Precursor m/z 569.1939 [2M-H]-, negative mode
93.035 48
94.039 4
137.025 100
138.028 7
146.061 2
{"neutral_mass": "285.1001", "formula": "C16H15NO4", "fragments": "137.025 C7H5O3-, 93.035 C6H5O-", "smiles": "CC(OC(=O)c1cccc(O)c1)C(=O)Nc1ccccc1", "instrument": "Bruker timsTOF Pro 2", "collision_energy": "60 eV", "ccs": "233.6"}
